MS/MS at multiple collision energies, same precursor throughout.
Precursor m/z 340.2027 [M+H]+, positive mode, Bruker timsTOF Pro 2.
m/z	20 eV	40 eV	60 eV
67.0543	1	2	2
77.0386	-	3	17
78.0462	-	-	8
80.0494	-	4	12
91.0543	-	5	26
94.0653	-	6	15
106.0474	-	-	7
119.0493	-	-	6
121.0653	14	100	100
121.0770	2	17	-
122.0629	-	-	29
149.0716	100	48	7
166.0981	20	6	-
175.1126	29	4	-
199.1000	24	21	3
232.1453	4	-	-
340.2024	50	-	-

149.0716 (C8H9N2O+) is most intense at low collision energy but is overtaken by 121.0653 (C8H9O+) at high collision energy.
Q: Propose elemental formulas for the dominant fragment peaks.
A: 199.1000 C13H13NO+; 175.1126 C12H15O+; 166.0981 C8H12N3O+; 149.0716 C8H9N2O+; 121.0770 C7H9N2+; 121.0653 C8H9O+; 94.0653 C6H8N+; 91.0543 C7H7+
Q: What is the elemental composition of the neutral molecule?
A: C20H25N3O2
Q: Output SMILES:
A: COc1ccc(C2(CNC(=O)c3cn(C)nc3C3CC3)CCC2)cc1
